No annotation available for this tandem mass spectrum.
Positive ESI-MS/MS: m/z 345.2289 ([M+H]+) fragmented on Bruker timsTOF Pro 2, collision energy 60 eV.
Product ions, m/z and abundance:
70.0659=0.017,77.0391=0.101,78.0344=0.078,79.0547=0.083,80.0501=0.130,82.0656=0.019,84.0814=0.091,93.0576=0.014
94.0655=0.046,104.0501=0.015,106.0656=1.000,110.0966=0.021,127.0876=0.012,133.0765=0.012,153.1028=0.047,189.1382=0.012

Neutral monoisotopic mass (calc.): 344.2212. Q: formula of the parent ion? C19H29N4O2+. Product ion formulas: 106.0656 C7H8N+, 84.0814 C5H10N+, 80.0501 C5H6N+, 79.0547 C6H7+, 77.0391 C6H5+. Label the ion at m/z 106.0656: C7H8N+. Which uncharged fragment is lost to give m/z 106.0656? C12H21N3O2. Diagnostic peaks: 84.0814 = tetrahydropyridinium (piperidine type). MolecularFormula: C19H28N4O2. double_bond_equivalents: 8. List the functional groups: tertiary amine; urea; pyridine; piperidine. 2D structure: CC(c1ccncc1)N1CCC(NC(=O)NC2CC3CCC2O3)CC1.
